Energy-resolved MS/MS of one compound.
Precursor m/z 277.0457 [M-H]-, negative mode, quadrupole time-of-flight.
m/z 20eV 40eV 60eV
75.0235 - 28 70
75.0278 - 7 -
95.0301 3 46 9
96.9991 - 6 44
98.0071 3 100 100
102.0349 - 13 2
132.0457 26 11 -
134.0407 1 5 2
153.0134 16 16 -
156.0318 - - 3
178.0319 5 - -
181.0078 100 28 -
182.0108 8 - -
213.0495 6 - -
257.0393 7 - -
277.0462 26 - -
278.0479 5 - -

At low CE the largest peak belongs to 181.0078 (C7H5N2O2S-); by high CE, 98.0071 (C4H4NS-) is largest.
1. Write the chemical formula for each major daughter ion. 181.0078 C7H5N2O2S-; 153.0134 C6H5N2OS-; 132.0457 C8H6NO-; 102.0349 C7H4N-; 98.0071 C4H4NS-; 96.9991 C4H3NS-; 95.0301 C6H4F-; 75.0235 C6H3-
2. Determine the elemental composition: C13H11FN2O2S
3. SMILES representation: c1cccc(C(=O)NCC(=O)Nc2ccsc2)c1F
